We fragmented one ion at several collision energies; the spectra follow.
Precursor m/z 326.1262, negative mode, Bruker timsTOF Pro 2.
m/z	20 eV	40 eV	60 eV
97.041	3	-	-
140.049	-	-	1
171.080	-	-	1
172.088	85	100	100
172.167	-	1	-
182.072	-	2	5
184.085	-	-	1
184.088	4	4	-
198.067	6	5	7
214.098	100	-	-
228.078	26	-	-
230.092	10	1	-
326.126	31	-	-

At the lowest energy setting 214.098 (C12H12N3O-) is the base peak; at the highest, 172.088 (C10H10N3-) is.
- Give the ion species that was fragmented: [M-H]-
- Which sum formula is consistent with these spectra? C16H17N5O3
- Which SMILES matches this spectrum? Cc1noc(COCC(=O)Nc2cc(-c3ccccc3C)n[nH]2)n1
